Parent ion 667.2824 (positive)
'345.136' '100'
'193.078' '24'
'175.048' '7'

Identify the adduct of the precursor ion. [2M+Na]+. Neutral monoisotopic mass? 322.1463. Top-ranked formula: C15H22N4O2S. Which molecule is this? 1-[(4-tert-butyl-1,3-thiazol-2-yl)methyl]-3-[5-(propan-2-yl)-1,2-oxazol-3-yl]urea. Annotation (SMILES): CC(C)c1cc(NC(=O)NCc2nc(C(C)(C)C)cs2)no1. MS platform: Bruker timsTOF Pro 2. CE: stepped 20/40/60 eV. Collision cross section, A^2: 273.2.
